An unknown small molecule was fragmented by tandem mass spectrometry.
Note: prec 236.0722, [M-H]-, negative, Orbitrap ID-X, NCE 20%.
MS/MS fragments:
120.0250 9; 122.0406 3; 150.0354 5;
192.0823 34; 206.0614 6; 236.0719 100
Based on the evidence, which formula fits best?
C12H12FNO3
Putative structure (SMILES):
O=C(O)C1CC(=O)N(Cc2ccccc2F)C1
